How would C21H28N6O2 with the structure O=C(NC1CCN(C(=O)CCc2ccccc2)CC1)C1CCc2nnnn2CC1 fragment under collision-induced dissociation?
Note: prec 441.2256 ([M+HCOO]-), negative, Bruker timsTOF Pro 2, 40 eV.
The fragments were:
{"mz": 79.056, "int": 6} C6H7-,
{"mz": 107.051, "int": 7} C7H7O-,
{"mz": 135.056, "int": 10} C7H7N2O-,
{"mz": 167.120, "int": 4} C9H15N2O-,
{"mz": 179.120, "int": 4} C10H15N2O-,
{"mz": 207.150, "int": 10} C12H19N2O-,
{"mz": 220.144, "int": 4},
{"mz": 263.163, "int": 9} C12H19N6O-,
{"mz": 299.177, "int": 17} C18H23N2O2-,
{"mz": 311.178, "int": 22} C19H23N2O2-,
{"mz": 325.192, "int": 4} C20H25N2O2-,
{"mz": 352.203, "int": 21},
{"mz": 395.221, "int": 100} C21H27N6O2-
Collision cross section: 213.7
